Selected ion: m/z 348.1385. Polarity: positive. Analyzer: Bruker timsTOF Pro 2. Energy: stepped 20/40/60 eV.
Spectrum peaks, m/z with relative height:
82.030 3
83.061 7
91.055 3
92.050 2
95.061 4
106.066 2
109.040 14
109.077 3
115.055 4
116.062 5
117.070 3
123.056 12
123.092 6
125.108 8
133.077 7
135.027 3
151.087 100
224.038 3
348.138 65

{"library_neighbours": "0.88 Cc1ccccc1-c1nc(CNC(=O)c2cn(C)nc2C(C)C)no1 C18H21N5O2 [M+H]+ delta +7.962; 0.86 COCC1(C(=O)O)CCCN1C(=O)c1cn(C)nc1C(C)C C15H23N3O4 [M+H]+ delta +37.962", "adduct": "[M+H]+", "neutral_mass": "347.1304", "formula": "C17H21N3O3S", "smiles": "C(=O)(NCC1CS(=O)(=O)c2ccccc21)c1cn(C)nc1C(C)C"}
